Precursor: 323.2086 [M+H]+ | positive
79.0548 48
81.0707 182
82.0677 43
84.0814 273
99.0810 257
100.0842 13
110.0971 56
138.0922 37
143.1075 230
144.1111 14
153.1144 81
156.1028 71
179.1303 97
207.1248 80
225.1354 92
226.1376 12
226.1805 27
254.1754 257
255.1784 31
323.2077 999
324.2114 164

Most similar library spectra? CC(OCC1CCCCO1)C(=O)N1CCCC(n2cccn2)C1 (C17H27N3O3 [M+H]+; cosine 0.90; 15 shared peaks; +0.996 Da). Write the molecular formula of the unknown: C16H26N4O3. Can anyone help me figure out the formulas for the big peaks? 254.1754 C14H24NO3+; 99.0810 C6H11O+; 84.0814 C5H10N+. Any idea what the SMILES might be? CC(OCC1CCCCO1)C(=O)N1CCCC(n2cncn2)C1. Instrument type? Bruker timsTOF Pro 2. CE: 20/40/60 eV combined. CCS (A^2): 172.8.
